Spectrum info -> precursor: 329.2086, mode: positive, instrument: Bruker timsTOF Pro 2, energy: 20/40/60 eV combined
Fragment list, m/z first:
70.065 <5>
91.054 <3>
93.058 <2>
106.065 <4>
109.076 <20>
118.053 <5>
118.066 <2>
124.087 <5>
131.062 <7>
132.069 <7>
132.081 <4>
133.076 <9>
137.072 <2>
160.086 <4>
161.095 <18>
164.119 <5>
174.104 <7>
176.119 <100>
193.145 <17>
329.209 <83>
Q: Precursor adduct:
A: [M+H]+
Q: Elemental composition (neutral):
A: C17H24N6O
Q: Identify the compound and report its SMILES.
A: Cc1nn(C)cc1CC(=O)N1CCCC1c1ccc(N(C)C)nn1
